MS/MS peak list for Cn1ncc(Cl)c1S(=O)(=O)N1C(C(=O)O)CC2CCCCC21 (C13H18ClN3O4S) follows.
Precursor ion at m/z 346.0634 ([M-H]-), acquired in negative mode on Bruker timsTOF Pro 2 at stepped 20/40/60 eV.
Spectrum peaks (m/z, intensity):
72.972; 10
87.996; 39
115.007; 100
178.969; 96 C4H4ClN2O2S-
346.064; 83 C13H17ClN3O4S-
Collision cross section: 171.2
